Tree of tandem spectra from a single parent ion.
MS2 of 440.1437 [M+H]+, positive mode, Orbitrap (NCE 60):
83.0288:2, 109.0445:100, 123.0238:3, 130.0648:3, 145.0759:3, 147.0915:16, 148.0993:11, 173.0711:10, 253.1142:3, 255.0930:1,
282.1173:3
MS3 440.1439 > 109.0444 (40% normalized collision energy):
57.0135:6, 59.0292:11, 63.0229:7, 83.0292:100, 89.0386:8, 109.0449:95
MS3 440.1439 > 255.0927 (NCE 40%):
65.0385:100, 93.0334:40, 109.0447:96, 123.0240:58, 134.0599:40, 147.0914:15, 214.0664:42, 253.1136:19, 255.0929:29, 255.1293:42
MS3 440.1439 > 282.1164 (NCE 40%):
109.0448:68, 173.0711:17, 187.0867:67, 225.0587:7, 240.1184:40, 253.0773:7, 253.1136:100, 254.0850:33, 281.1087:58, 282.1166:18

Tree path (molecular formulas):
C23H23FN3O3S+ -(C16H17N3O3S)-> C7H6F+
C23H23FN3O3S+ -(C8H11NO2S)-> C15H12FN2O+
Molecular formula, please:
C23H22FN3O3S
What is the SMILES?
O=C(NCc1ccc(F)cc1)Nc1ccc2c(c1)N(S(=O)(=O)c1ccccc1)CCC2
